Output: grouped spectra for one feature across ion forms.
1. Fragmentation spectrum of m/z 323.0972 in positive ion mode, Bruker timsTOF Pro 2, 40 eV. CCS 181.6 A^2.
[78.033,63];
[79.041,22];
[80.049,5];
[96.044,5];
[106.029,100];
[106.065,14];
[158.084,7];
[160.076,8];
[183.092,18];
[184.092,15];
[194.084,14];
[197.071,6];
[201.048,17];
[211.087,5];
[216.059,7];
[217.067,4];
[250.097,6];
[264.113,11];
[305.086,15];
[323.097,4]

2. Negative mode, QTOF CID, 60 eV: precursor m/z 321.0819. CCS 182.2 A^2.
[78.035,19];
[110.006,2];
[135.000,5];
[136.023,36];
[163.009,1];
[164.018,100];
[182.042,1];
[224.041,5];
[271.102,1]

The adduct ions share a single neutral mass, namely 322.0899 from 323.0972 as [M+H]+; 322.0892 from 321.0819 as [M-H]-.
- What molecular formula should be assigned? C17H14N4OS
- Can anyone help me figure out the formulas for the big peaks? from the [M+H]+ precursor, 201.048 C11H9N2S+, 183.092 C12H11N2+, 106.029 C6H4NO+, 79.041 C5H5N+, 78.033 C5H4N+
- Structure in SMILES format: c1cc(C(=O)Nc2ccc(Sc3ncccn3)cc2C)ccn1
- Identified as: N-[2-methyl-4-(pyrimidin-2-ylsulfanyl)phenyl]pyridine-4-carboxamide
